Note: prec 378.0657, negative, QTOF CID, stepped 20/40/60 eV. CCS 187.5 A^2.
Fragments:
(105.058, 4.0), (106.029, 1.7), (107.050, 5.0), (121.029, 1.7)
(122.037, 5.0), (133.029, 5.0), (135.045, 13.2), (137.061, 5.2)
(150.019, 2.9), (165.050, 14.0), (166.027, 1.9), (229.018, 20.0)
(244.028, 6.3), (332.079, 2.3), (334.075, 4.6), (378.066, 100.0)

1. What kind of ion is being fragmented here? [M-H]-
2. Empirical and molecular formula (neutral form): C17H17NO7S
3. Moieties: carboxylic acid; ester; methoxy; aniline nitrogen; sulfonamide; benzene ring
4. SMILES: O=C(O)c1cccc(NS(=O)(=O)c2ccc(C(=O)OC)cc2OC)c1C
5. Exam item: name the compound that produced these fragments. 3-[2-methoxy-4-(methoxycarbonyl)benzenesulfonamido]-2-methylbenzoic acid
